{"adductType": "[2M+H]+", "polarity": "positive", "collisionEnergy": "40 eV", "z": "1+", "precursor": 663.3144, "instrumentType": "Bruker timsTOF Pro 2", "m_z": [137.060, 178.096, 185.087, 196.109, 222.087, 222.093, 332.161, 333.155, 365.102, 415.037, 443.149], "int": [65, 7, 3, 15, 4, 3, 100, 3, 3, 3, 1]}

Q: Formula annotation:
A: C17H21N3O4
Q: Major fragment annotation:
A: 332.161 C17H22N3O4+, 222.087 C10H12N3O3+, 196.109 C9H14N3O2+, 178.096 C9H12N3O+, 137.060 C8H9O2+
Q: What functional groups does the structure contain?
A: carboxylic acid, amide, piperidine, furan, pyrazole
Q: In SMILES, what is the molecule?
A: Cc1oc(C)c(C(=O)N2CCCCC2c2[nH]ncc2C(=O)O)c1C
